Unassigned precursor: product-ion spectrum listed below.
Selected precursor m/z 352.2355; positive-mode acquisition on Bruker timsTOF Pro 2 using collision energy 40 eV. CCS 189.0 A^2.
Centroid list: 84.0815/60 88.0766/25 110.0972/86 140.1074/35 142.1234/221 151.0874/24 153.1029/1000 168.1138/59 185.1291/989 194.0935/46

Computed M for [M+H]+: 352.2355 - 1.0073 = 351.2282
Note: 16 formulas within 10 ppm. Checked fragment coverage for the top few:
C14H30FN5O4 +0.1 ppm, 100%
C17H29N5O3 +3.4 ppm, 100%
C11H30N9O2P +6.3 ppm, 98%
C12H27F2N9O -6.9 ppm, 97%
C22H29N3O -8.1 ppm, 59%
Coverage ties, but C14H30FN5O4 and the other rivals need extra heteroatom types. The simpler C17H29N5O3 is right (+3.4 ppm; RDBE 6).
Fragment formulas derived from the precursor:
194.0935 C9H12N3O2+, loss of C8H18N2O
185.1291 C9H17N2O2+, loss of C8H13N3O
168.1138 C8H14N3O+, loss of C9H16N2O2
153.1029 C8H13N2O+, loss of C9H17N3O2
142.1234 C8H16NO+, loss of C9H14N4O2
110.0972 C7H12N+, loss of C10H18N4O3
84.0815 C5H10N+, loss of C12H20N4O3; tetrahydropyridinium (piperidine type)
Bond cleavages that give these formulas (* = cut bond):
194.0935 *C(=O)N1CCC(c2nc(C)no2)CC1
185.1291 *C(=O)NC1CCN(CCOC)CC1
168.1138 *N1CCC(c2nc(C)no2)CC1
142.1234 *C1CCN(CCOC)CC1
What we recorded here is N-[1-(2-methoxyethyl)piperidin-4-yl]-4-(3-methyl-1,2,4-oxadiazol-5-yl)piperidine-1-carboxamide, with formula C17H29N5O3 and SMILES COCCN1CCC(NC(=O)N2CCC(c3nc(C)no3)CC2)CC1.
